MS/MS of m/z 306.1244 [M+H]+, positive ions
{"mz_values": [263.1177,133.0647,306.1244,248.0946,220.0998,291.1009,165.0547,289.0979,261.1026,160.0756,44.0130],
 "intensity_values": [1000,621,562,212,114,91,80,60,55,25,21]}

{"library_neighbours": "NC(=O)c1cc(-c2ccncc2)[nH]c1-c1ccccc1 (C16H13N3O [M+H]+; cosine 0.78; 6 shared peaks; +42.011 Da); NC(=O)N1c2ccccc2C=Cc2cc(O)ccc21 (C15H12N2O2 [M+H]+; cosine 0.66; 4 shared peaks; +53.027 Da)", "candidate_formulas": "C11H15N9S (0.0 ppm), C18H15N3O2 (+2.3 ppm), C7H18ClF2N7O2 (-2.4 ppm), C8H13F2N9O2 (+3.6 ppm), C8H16FN9OS (-3.7 ppm); 20 CHNOPSFCl formulas within 5 ppm", "formula": "C18H15N3O2", "smiles": "COc1ccc(-c2ccnc(-c3ccc(C(N)=O)cc3)n2)cc1", "instrument": "Orbitrap ID-X", "collision_energy": "NCE 45%"}
